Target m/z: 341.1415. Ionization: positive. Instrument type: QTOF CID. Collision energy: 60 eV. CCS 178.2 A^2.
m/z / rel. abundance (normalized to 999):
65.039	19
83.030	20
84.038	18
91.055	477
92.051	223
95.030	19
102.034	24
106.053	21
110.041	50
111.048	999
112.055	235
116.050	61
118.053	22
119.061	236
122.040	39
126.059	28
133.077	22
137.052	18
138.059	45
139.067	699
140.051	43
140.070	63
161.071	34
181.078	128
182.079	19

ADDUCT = [M+H]+
PRECURSOR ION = C18H18FN4O2+
FORMULA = C18H17FN4O2
RDBE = 12
SMILES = CC(=O)Nc1ccc(F)c(NCc2nnc(Cc3ccccc3)o2)c1
NAME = N-(3-{[(5-benzyl-1,3,4-oxadiazol-2-yl)methyl]amino}-4-fluorophenyl)acetamide
